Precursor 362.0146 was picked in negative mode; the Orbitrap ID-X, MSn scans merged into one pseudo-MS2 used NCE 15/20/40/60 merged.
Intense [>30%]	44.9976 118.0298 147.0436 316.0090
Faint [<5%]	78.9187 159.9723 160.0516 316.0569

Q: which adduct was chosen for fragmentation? [M+HCOO]-. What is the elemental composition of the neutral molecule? C14H12BrN3O. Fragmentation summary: 316.0090 C14H11BrN3O-, 147.0436 C7H5N3O-, 118.0298 C7H4NO-, 78.9187 Br-. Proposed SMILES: Brc1ccc(CNc2cc(-c3ccco3)[nH]n2)cc1.
